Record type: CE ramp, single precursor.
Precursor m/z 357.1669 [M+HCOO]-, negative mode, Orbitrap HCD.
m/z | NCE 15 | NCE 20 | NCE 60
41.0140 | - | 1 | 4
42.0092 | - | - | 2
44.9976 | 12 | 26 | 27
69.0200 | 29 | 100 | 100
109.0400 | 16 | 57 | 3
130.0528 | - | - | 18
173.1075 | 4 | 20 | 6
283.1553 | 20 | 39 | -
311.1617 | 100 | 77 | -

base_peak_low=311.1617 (C16H19N6O-); base_peak_high=69.0200 (CHN4-)
Question: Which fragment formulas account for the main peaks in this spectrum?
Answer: 311.1617 C16H19N6O-, 69.0200 CHN4-
Question: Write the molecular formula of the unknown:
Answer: C16H20N6O
Question: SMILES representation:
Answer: CC(C)n1ccc2c(NC(=O)CCCn3cnnn3)cccc21
